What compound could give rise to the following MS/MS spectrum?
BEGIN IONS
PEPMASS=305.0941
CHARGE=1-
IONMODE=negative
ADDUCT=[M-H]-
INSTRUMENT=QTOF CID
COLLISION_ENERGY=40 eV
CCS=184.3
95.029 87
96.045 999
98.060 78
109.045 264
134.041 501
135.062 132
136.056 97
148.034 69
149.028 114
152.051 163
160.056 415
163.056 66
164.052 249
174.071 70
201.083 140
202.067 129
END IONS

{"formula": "C15H15FN2O4", "smiles": "c1cc(CN(CC(=O)O)C(=O)c2oc(C)nc2C)ccc1F"}
